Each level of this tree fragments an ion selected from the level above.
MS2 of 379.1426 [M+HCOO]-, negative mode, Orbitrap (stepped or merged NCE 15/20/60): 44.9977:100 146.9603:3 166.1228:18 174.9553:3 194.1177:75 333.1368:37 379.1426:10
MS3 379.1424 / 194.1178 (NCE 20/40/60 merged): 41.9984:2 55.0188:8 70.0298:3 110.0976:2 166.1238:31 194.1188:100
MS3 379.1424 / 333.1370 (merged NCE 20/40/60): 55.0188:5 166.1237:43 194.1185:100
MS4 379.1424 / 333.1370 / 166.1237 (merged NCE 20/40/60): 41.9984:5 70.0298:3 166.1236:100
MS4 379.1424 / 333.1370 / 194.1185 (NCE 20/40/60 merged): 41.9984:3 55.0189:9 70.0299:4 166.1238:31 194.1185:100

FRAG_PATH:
C19H24ClN2O4-, minus C8H8ClNO2 gives C11H16NO2-
C19H24ClN2O4-, minus CH2O2 gives C18H22ClN2O2-, minus C8H6ClNO gives C10H16NO-
C19H24ClN2O4-, minus CH2O2 gives C18H22ClN2O2-, minus C7H6ClN gives C11H16NO2-
Q: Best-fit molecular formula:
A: C18H23ClN2O2
Q: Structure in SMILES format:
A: Clc1ccc(N2CC(C(=O)NC3CCC(C)CC3)CC2=O)cc1
